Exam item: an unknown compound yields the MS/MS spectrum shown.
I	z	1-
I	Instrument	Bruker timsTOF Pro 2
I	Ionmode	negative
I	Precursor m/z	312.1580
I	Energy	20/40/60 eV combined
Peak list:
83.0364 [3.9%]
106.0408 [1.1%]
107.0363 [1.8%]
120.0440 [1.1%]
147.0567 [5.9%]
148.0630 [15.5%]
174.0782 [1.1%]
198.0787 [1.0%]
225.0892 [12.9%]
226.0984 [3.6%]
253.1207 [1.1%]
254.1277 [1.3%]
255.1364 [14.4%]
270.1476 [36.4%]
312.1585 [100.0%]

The [M-H]- assignment implies a neutral mass of 312.1580 + 1.0073 = 313.1653 Da.
At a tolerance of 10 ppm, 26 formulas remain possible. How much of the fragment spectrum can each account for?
C12H28NO6P -0.5 ppm, 94%
C15H19N7O +0.5 ppm, 100%
C13H24N5O2P -4.7 ppm, 95%
C14H23N3O5 +4.8 ppm, 96%
C14H24ClN5O -5.3 ppm, 94%
Since C15H19N7O explains more fragment intensity than any rival, it was chosen (+0.5 ppm, RDBE 10).
Product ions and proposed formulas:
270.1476 C13H16N7-, loss of C2H2O
148.0630 C6H6N5-, loss of C9H12N2O
147.0567 C8H7N2O-, loss of C7H11N5
Fragment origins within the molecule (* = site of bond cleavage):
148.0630 *Nc1cc(C)nc2ncnn12
147.0567 *c1nnc(CC2CCC(*)C2)o1
The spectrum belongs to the C15H19N7O compound Cc1cc(NC2CCC(Cc3nnc(C)o3)C2)n2ncnc2n1.
